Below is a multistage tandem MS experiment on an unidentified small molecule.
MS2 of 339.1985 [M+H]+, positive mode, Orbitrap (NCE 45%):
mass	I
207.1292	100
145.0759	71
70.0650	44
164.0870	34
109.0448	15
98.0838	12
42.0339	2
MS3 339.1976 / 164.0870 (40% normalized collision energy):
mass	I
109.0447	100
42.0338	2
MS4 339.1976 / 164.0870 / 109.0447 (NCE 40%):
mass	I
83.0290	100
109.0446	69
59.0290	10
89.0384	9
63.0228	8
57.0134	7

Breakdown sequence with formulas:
C20H24FN4+, minus C10H13N3 gives C10H11FN+, minus C3H5N gives C7H6F+
Formula	C20H23FN4
Smiles	Cn1c(CN2CCN(Cc3cccc(F)c3)CC2)nc2ccccc21
